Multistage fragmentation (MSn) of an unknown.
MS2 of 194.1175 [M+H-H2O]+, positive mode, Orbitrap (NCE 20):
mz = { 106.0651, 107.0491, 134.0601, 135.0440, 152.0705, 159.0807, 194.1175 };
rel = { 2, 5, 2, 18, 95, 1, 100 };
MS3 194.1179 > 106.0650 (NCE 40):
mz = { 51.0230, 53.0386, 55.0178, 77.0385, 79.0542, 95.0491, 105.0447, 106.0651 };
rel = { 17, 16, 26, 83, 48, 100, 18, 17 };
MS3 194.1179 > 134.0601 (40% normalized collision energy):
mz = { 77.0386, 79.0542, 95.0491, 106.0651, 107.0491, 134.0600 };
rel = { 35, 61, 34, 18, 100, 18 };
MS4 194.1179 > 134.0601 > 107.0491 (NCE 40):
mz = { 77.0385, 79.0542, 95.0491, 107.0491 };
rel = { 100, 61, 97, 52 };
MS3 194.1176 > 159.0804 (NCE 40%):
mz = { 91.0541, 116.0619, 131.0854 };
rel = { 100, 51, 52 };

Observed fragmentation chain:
C11H16NO2+ -(C4H8O2)-> C7H8N+
C11H16NO2+ -(C3H8O)-> C8H8NO+ -(CHN)-> C7H7O+
C11H16NO2+ -(H5NO)-> C11H11O+
Formula	C11H17NO3
Smiles	CC(C)NCC(O)c1ccc(O)c(O)c1
Name	Isoproterenol
